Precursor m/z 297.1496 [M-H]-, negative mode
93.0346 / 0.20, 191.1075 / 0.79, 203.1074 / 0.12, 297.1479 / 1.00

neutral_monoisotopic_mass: 298.1569
Anyone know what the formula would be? C19H22O3
Formula, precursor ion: C19H21O3-
So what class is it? Linear diarylheptanoids
Natural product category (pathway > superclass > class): Shikimates and Phenylpropanoids; Diarylheptanoids; Linear diarylheptanoids
Annotated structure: C(CCC(=O)CCc1ccc(O)cc1)Cc1ccc(O)cc1
Compound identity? Acerogenin G
Which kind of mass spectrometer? Orbitrap ID-X
Collision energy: 20% (normalized)
